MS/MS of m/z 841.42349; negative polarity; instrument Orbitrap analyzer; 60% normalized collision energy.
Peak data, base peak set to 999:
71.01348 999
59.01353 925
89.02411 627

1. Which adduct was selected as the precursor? [M+HCOO]-
2. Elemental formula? C41H64O15
3. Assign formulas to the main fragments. 89.02411 C3H5O3-, 71.01348 C3H3O2-, 59.01353 C2H3O2-
4. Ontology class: Lipids and lipid-like molecules > Prenol lipids > Terpene glycosides
5. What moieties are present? ester, aldehyde, alcohol, glycoside
6. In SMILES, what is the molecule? CC1(C=O)CCC2(C(=O)OC3OC(CO)C(O)C(O)C3O)CCC3(C)C(=CCC4C5(C)CC(O)C(OC6OCC(O)C(O)C6O)C(C)(CO)C5CCC43C)C2C1
